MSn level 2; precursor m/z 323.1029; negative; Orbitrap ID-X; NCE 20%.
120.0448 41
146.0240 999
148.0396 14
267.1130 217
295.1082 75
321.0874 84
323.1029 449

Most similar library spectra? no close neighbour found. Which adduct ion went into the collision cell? [M-H]-. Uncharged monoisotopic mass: 324.1110. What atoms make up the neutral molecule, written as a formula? C18H16N2O4. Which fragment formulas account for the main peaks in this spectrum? 295.1082 C17H15N2O3-; 267.1130 C16H15N2O2-; 146.0240 C8H4NO2-; 120.0448 C7H6NO-. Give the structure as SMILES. O=C1c2ccccc2C(O)N1CCN1C(=O)c2ccccc2C1O.
